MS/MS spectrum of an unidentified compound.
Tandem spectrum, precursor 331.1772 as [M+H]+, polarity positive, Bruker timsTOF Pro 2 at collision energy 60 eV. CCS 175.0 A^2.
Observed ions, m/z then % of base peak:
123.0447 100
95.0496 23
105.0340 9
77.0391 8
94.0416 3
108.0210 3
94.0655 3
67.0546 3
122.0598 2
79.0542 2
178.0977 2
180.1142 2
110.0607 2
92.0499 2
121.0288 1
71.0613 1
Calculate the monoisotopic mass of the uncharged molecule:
330.1692
Give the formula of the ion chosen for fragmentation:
C17H23N4O3+
Annotated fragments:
123.0447 C7H7O2+, 105.0340 C7H5O+, 95.0496 C6H7O+
Deduce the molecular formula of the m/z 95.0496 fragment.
C6H7O+
How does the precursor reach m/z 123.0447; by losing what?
C10H16N4O
Formula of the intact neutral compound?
C17H22N4O3
Rings/DBs:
9
What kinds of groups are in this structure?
amide; phenol; aniline nitrogen; pyrrolidine; furan; pyrimidine
Structure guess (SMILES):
CCc1ccoc1C(=O)N1CCC(c2cc(O)nc(N(C)C)n2)C1
Identify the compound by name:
2-(dimethylamino)-6-[1-(3-ethylfuran-2-carbonyl)pyrrolidin-3-yl]pyrimidin-4-ol
